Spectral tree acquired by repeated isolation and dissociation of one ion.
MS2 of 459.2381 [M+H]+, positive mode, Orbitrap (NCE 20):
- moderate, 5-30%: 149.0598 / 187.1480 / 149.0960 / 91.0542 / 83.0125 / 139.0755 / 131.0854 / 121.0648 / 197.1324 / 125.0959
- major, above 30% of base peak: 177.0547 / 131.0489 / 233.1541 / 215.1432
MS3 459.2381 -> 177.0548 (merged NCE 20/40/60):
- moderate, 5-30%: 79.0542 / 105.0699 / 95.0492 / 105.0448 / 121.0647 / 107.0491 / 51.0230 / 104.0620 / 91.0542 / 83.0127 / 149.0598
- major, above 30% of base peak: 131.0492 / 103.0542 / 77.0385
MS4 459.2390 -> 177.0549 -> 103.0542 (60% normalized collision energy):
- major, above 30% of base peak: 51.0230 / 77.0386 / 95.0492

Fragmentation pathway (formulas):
C26H35O7+ -(C16H26O4)-> C10H9O3+ -(C2H2O3)-> C8H7+
Formula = C26H34O7
Class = Fatty acids and conjugates
Smiles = COC1C(OC(=O)C=CC=CC=CC=CC(=O)O)CCC2(CO2)C1C1(C)OC1CC=C(C)C
Name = fumagillin
Main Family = Trichocomaceae
